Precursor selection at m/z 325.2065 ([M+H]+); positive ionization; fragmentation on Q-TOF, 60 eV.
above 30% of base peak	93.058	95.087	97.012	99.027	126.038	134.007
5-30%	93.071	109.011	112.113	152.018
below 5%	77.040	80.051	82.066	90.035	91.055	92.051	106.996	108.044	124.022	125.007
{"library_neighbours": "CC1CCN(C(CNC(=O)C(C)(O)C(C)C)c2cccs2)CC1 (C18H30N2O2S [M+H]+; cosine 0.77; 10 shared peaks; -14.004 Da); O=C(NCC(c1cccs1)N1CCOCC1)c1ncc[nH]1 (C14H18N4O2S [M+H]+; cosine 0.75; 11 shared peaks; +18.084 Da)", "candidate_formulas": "C16H28N4OS (+2.6 ppm), C15H33ClN2OS (-3.1 ppm), C15H32O5S (+6.7 ppm); 22 CHNOPSFCl formulas within 10 ppm", "formula": "C16H28N4OS", "fragments": "134.007 C7H4NS+, 126.038 C6H8NS+, 99.027 C5H7S+, 97.012 C5H5S+, 95.087 C7H11+", "rdbe": "5", "smiles": "CN(C)C(CNC(=O)NCC1(N)CCCCC1)c1cccs1"}
